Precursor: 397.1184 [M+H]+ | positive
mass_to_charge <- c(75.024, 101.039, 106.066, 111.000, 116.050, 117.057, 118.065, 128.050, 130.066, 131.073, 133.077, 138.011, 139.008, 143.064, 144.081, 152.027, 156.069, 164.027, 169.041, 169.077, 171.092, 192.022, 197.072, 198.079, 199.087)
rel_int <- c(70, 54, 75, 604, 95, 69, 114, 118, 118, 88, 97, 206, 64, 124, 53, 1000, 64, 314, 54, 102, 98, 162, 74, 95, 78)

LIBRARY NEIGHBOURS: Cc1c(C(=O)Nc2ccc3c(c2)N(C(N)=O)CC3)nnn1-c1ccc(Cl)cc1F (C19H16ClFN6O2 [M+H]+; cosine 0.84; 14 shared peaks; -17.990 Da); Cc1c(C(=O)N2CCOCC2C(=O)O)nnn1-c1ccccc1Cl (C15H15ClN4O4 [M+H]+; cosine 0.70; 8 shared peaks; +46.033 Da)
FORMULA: C19H17ClN6O2
SMILES: Cc1c(C(=O)Nc2ccc3c(c2)N(C(N)=O)CC3)nnn1-c1ccccc1Cl
INSTRUMENT: Bruker timsTOF Pro 2
COLLISION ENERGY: 60 eV
CCS: 187.9
